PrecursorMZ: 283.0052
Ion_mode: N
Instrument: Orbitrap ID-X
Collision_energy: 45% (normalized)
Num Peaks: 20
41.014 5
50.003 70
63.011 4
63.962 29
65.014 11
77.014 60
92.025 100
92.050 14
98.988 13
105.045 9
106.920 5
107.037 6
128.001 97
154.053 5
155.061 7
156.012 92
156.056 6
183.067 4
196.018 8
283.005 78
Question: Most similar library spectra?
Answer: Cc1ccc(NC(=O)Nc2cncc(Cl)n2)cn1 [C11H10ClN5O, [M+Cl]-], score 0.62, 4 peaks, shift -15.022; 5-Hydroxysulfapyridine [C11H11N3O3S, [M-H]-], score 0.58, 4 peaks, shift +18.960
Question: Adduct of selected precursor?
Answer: [M-H]-
Question: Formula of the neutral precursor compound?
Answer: C10H9ClN4O2S
Question: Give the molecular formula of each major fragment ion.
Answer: 156.012 C6H6NO2S-, 128.001 C4H3ClN3-, 92.025 C4H2N3-, 77.014 C4HN2-, 63.962 O2S-
Question: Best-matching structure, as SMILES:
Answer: Nc1ccc(S(=O)(=O)Nc2ccc(Cl)nn2)cc1
Question: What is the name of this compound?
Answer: Sulfachloropyridazine
